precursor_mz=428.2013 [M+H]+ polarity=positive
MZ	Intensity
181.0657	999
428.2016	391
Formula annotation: C23H29N3O3S
What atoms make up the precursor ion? C23H30N3O3S+
Formula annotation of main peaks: 181.0657 C13H9O+
How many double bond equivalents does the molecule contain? 11
Structure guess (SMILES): O=C(c1ccc(-c2ccccc2)cc1)N1CCN(S(=O)(=O)N2CCCCCC2)CC1
MS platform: Bruker timsTOF Pro 2
Energy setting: 20 eV
CCS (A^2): 210.4
